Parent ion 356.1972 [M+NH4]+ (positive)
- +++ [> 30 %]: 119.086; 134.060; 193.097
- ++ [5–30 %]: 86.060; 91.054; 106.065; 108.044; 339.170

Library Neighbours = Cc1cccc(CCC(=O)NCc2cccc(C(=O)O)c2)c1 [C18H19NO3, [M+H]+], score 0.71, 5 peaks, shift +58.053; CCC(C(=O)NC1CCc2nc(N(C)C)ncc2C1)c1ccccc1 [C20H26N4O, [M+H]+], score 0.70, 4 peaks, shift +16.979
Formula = C20H22N2O3
Fragments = 193.097 C10H13N2O2+; 134.060 C8H8NO+; 119.086 C9H11+
Smiles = c1c(C)ccc(C)c1CC(=O)N1CC(C(=O)NC)Oc2ccccc21
Instrument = Orbitrap ID-X
Collision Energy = stepped or merged NCE 20/45/60
